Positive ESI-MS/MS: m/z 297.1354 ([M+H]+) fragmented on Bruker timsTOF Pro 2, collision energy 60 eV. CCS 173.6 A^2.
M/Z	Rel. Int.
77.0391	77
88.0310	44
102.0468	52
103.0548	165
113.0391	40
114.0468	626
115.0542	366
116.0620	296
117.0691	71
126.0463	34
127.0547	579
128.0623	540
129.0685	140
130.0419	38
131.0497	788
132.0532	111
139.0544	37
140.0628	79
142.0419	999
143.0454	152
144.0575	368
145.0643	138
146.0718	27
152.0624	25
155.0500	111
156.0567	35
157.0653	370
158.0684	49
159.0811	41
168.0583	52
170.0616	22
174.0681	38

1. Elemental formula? C16H16N4O2
2. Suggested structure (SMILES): COc1ccc2ccc(OCc3nnnn3C3CC3)cc2c1
